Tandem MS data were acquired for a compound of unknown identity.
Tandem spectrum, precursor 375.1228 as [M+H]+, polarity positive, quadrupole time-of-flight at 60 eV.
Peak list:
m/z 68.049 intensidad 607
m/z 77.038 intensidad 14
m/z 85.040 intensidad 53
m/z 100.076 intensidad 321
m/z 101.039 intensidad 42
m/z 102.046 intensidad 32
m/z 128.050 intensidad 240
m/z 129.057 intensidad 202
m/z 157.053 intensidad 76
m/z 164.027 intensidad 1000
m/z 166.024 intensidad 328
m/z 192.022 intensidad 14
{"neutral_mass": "374.1146", "precursor_ion": "C18H20ClN4O3+", "fragments": "164.027 C9H7ClN+; 129.057 C9H7N+; 128.050 C9H6N+; 100.076 C5H10NO+; 68.049 C4H6N+", "formula": "C18H19ClN4O3", "groups": "amide, methoxy, benzene ring, indole, pyrrolidine, aryl chloride", "smiles": "COC1CC(c2nnc(C)o2)N(C(=O)Cc2c[nH]c3cc(Cl)ccc23)C1"}
